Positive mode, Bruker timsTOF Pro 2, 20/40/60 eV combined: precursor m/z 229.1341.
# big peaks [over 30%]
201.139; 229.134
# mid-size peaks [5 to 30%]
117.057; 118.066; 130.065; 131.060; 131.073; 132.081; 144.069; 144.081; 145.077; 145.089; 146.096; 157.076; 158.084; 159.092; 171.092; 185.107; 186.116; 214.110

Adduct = [M+H-CH3OH]+
Formula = C15H20N2O2
Smiles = c1cccc2c1N(C(=O)C(C)OC)CCN2C1CC1
